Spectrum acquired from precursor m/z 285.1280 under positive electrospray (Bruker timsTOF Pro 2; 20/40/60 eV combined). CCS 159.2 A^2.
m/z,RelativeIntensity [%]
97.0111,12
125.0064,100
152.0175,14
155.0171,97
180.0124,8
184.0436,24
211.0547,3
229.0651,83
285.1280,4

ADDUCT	[M+H]+
FORMULA	C13H20N2O3S
PRECURSOR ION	C13H21N2O3S+
FRAGMENTS	229.0651 C9H13N2O3S+; 184.0436 C8H10NO2S+; 180.0124 C8H6NO2S+; 155.0171 C7H7O2S+; 152.0175 C7H6NOS+; 125.0064 C6H5OS+; 97.0111 C5H5S+
SMILES	COC(=O)c1sccc1CN(CC(N)=O)C(C)(C)C
